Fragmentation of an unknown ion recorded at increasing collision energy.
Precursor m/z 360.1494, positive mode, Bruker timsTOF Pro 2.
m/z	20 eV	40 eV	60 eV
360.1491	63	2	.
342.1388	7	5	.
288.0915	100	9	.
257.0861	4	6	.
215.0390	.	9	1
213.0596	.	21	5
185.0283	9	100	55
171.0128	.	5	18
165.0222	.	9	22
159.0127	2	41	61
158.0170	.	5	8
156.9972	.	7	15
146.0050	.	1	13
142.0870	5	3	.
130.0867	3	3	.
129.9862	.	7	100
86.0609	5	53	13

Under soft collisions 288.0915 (C12H16ClFN3O2+) leads; under hard collisions 129.9862 (C5H2ClFN+) leads.
{"adduct": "[M+H]+", "fragments": "288.0915 C12H16ClFN3O2+, 213.0596 C10H11ClFN2+, 185.0283 C8H7ClFN2+, 171.0128 C7H5ClFN2+, 159.0127 C6H5ClFN2+, 156.9972 C6H3ClFN2+, 129.9862 C5H2ClFN+, 86.0609 C4H8NO+", "formula": "C16H23ClFN3O3", "smiles": "CN(C)C(=O)COCC1CN(c2ncc(Cl)cc2F)CC(C)(C)O1"}
